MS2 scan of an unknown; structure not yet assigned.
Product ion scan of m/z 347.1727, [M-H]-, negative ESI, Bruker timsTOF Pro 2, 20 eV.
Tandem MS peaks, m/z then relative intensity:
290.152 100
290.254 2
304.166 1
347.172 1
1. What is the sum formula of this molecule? C17H24N4O4
2. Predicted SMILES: CNC(=O)NC(=O)CNc1cccc(C(=O)N2CCCC(CO)C2)c1
